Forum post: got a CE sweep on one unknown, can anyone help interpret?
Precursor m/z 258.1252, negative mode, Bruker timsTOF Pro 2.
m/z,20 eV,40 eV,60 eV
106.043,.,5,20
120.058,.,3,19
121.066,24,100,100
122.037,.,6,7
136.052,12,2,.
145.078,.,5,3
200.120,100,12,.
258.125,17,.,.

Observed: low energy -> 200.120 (C12H14N3-) base peak; high energy -> 121.066 (C8H9O-) base peak.
Q: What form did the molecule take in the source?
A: [M-H]-
Q: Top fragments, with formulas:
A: 200.120 C12H14N3-; 136.052 C6H6N3O-; 121.066 C8H9O-; 120.058 C6H6N3-; 106.043 C5H4N3-
Q: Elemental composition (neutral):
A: C14H17N3O2
Q: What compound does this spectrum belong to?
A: 2-(3,5-dimethylphenoxy)-N-(3-methyl-1H-pyrazol-5-yl)acetamide
Q: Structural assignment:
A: Cc1cc(C)cc(OCC(=O)Nc2cc(C)n[nH]2)c1
